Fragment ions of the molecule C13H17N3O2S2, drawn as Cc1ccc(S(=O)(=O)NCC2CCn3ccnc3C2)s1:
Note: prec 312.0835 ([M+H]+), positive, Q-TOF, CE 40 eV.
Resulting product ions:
strong (>30%): 121.0769 [C7H9N2+] 122.0846 [C7H10N2+]
medium (5-30%): 83.0609 [C4H7N2+] 97.0114 [C5H5S+] 113.0064 135.0927 [C8H11N2+] 160.9735 [C5H5O2S2+] 312.0837 [C13H18N3O2S2+]
CCS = 166.1
